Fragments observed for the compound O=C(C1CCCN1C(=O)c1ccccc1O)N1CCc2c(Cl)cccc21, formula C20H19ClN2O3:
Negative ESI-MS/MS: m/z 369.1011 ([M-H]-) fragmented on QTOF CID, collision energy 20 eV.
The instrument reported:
216.066 135
172.076 999
152.027 415
144.045 244
CCS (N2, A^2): 191.3
